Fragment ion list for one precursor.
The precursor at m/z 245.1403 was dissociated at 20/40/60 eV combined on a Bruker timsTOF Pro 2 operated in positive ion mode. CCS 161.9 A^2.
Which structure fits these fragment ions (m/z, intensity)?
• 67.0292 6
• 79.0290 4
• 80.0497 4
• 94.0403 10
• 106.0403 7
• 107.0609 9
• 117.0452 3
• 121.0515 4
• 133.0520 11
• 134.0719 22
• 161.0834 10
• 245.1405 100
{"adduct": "[M+H]+", "formula": "C13H16N4O", "smiles": "CC1CN(c2cc(C#N)ncn2)CC(C2CC2)O1"}
